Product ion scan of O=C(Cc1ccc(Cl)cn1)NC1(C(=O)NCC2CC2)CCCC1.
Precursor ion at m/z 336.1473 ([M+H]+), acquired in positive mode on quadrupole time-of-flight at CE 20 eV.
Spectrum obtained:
Peak m/z,height
237.079,100
265.074,32
183.149,11
84.081,9
154.006,5
336.149,2
CCS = 181.2
